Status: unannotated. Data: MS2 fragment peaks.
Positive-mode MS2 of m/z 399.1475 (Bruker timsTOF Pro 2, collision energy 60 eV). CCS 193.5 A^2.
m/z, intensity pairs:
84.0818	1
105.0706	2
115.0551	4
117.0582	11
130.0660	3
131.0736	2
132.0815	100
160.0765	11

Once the [M+H]+ adduct is accounted for, M = 399.1475 - 1.0073 = 398.1402 Da.
151 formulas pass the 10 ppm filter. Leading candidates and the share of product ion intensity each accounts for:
C17H20F2N4O5 +0.1 ppm, 99%
C22H23ClN2O3 +1.3 ppm, 99%
C21H23N2O4P +1.7 ppm, 99%
C12H18N10O6 -2.1 ppm, 99%
Explained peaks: C22H23ClN2O3 ties C12H18N10O6. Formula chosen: C22H23ClN2O3 (+1.3 ppm, RDBE 12).
The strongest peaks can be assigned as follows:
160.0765 C10H10NO+, loss of C12H14ClNO2
132.0815 C9H10N+, loss of C13H14ClNO3
117.0582 C8H7N+, loss of C14H17ClNO3
115.0551 C9H7+, loss of C13H17ClN2O3
Final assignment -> 1-{2-[4-(2-chlorophenoxy)piperidin-1-yl]-2-oxoethyl}-1,2,3,4-tetrahydroquinolin-2-one, C22H23ClN2O3, O=C(CN1C(=O)CCc2ccccc21)N1CCC(Oc2ccccc2Cl)CC1
